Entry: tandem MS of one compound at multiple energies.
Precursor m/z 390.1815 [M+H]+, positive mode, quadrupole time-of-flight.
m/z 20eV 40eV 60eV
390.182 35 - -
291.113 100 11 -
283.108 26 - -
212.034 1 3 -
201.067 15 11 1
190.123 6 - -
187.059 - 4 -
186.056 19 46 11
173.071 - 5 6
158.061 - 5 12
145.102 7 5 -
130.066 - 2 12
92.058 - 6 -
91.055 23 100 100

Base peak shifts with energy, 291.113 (C18H15N2O2+) first, then 91.055 (C7H7+) at the top of the ramp.
Formula	C23H23N3O3
Smiles	C=C(C)CNC(=O)C12CCC(=O)N1c1ccccc1C(=O)N2Cc1ccccc1
Name	4-benzyl-N-(2-methylprop-2-en-1-yl)-1,5-dioxo-1H,2H,3H,3aH,4H,5H-pyrrolo[1,2-a]quinazoline-3a-carboxamide
